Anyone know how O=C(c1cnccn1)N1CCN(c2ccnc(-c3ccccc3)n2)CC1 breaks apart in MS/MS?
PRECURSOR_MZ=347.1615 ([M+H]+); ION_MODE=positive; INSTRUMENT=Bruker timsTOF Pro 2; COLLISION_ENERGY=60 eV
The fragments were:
# Peak m/z,Int. (%),annotation
79.029,100,C4H3N2+
104.050,25,
106.041,17,C5H4N3+
107.024,20,C5H3N2O+
155.061,40,C10H7N2+
176.083,31,C9H10N3O+
198.103,22,C12H12N3+
